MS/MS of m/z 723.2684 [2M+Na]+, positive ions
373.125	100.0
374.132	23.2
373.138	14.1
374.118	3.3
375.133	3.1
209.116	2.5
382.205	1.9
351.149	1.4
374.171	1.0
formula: C19H18N4O3
groups: amide; benzene ring; morpholine; imidazole
smiles: c1(C(=O)N2CCOCC2C(N)=O)ccc(-n2cnc3ccccc32)cc1
name: 4-[4-(1H-1,3-benzodiazol-1-yl)benzoyl]morpholine-3-carboxamide
instrument: Bruker timsTOF Pro 2
collision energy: 20/40/60 eV combined
ccs: 268.7
